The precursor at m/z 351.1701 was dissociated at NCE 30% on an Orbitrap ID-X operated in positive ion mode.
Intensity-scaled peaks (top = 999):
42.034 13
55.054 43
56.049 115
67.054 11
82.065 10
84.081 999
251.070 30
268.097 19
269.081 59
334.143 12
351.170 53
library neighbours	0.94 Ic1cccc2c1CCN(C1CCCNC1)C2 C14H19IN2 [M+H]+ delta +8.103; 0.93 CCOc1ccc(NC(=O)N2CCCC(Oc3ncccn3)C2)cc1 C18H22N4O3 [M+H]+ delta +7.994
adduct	[M+H]+
neutral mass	350.1630
formula	C21H22N2O3
fragments	84.081 C5H10N+, 56.049 C3H6N+, 55.054 C4H7+
groups	amide; methoxy; secondary amine; benzene ring; piperidine; furan
smiles	COc1ccccc1-c1cccc2cc(C(=O)NC3CCNCC3)oc12
name	7-(2-methoxyphenyl)-N-(piperidin-4-yl)-1-benzofuran-2-carboxamide
